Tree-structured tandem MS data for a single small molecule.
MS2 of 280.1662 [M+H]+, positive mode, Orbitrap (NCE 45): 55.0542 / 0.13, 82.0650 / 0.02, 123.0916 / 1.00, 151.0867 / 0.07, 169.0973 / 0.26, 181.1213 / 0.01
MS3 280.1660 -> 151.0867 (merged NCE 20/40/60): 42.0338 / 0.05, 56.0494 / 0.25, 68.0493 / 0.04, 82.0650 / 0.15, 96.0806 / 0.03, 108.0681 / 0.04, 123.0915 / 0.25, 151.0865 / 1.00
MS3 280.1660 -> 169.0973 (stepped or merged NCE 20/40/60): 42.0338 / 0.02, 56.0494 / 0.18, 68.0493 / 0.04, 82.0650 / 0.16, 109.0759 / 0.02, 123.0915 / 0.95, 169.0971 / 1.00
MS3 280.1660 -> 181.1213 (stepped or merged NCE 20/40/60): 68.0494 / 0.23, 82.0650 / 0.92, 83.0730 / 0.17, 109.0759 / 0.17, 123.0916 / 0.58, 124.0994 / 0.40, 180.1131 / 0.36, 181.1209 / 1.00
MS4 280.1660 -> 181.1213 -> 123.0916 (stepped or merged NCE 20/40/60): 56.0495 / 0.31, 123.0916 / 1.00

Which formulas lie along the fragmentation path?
C14H22N3O3+ -(C6H11NO2)-> C8H11N2O+
1. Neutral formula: C14H21N3O3
2. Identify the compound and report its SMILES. c1(CC(=O)N(CC(=O)O)CC2CC2)c(C)nn(C)c1C
